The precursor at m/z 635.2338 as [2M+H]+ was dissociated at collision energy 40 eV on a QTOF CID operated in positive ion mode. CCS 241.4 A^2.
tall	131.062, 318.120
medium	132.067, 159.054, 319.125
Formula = C14H15N5O4
Smiles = n1cn(-c2ccc(CC(=O)N3CCOCC3C(=O)O)cc2)nn1
